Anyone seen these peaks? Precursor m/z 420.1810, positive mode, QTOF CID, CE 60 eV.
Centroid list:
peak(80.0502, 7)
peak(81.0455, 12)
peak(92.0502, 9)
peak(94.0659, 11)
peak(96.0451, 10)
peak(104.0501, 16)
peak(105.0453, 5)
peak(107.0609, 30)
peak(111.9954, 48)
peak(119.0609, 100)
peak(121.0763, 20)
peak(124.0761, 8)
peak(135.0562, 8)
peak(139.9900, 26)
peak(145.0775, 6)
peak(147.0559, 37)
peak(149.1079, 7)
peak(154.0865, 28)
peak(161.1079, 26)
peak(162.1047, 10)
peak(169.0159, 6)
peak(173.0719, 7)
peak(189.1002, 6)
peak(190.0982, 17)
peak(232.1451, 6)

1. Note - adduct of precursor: [M+H]+
2. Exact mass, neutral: 419.1724
3. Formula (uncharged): C20H26ClN5O3
4. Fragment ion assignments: 154.0865 C8H12NO2+; 147.0559 C8H7N2O+; 119.0609 C7H7N2+; 111.9954 C5H3ClN+; 107.0609 C6H7N2+
5. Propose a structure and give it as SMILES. COCCN1C(=O)CC(CNC(=O)c2cc(Cl)ccn2)C1c1cnn(C(C)C)c1
